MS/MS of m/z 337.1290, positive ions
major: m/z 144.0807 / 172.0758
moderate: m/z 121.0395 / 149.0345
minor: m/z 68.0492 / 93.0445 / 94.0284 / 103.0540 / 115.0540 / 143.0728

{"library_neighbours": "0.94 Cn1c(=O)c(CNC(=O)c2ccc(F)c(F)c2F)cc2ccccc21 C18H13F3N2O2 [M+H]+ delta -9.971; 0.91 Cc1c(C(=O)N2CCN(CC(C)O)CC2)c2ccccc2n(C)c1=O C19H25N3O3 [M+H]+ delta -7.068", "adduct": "[M+H]+", "formula": "C18H16N4O3", "fragments": "172.0758 C11H10NO+; 149.0345 C7H5N2O2+; 144.0807 C10H10N+", "smiles": "Cn1c(=O)c(CNC(=O)c2cccnc2C(N)=O)cc2ccccc21", "instrument": "Orbitrap ID-X", "collision_energy": "NCE 60%"}
